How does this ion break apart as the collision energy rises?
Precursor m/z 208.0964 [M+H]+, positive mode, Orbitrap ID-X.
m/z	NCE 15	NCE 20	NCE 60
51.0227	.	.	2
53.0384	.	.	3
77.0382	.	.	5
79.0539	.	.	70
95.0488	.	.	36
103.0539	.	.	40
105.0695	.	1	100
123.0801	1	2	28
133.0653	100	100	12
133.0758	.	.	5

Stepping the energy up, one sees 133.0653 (C9H9O+) lose its lead to 105.0695 (C8H9+).
FRAGMENTS	133.0653 C9H9O+, 105.0695 C8H9+, 103.0539 C8H7+
FORMULA	C11H13NO3
SMILES	Cc1cc(C)cc(C(=O)NCC(=O)O)c1
NAME	3,5-dimethylbenzoic acid glycine
